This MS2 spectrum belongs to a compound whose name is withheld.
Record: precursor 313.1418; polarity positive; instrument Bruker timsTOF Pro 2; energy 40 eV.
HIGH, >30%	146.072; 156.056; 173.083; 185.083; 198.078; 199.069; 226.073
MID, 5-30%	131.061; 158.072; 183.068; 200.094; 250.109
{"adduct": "[M+H]+", "formula": "C15H16N6O2", "smiles": "CC(C)(C(N)=O)c1nc(Cc2nncn2-c2ccccc2)no1", "name": "2-methyl-2-{3-[(4-phenyl-4H-1,2,4-triazol-3-yl)methyl]-1,2,4-oxadiazol-5-yl}propanamide"}
